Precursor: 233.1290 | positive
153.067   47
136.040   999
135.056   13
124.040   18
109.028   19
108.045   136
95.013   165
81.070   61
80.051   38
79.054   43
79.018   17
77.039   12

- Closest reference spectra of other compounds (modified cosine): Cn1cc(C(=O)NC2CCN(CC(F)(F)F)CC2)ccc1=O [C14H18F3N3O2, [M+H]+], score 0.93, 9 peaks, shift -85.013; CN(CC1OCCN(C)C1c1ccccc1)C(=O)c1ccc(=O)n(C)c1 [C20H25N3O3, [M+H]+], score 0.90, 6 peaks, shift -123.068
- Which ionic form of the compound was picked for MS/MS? [M+H-H2O]+
- So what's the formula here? C13H18N2O3
- Any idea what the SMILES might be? Cn1cc(C(=O)NCC2(O)CCCC2)ccc1=O
- Instrument: Bruker timsTOF Pro 2
- Which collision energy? 40 eV
- CCS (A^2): 156.0
